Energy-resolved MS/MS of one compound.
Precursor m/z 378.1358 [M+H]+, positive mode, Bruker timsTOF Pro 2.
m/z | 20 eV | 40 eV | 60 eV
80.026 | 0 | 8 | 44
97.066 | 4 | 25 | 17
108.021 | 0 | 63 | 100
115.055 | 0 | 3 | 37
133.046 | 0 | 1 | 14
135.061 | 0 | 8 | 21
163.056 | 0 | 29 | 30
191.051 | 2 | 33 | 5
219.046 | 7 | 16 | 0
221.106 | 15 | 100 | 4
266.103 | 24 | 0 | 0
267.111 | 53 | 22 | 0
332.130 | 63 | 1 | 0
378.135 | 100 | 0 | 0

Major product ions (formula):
332.130 C18H19FNO4+, 219.046 C12H8FO3+, 191.051 C11H8FO2+, 163.056 C10H8FO+, 97.066 C6H9O+
Elemental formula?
C19H20FNO6
Please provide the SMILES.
O=C(NC(C(=O)O)C1CCCOC1)c1ccc(COc2ccc(F)cc2)o1
Name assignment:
2-({5-[(4-fluorophenoxy)methyl]furan-2-yl}formamido)-2-(oxan-3-yl)acetic acid
